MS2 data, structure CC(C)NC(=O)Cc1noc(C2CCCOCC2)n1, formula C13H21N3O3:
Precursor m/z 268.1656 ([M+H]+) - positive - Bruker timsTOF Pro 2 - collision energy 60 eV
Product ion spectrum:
77.0388 38
78.0343 5
79.0548 100 C6H7+
80.0501 14 C5H6N+
81.0706 79 C6H9+
82.0657 12 C5H8N+
83.0495 7 C5H7O+
91.0545 21
92.0489 6
93.0584 6
93.0707 9
94.0406 8 C4H4N3+
94.0658 48
95.0742 7
97.0663 8 C6H9O+
100.0511 25 C3H6N3O+
108.0440 5 C6H6NO+
108.0810 8
109.0656 6
122.0962 4
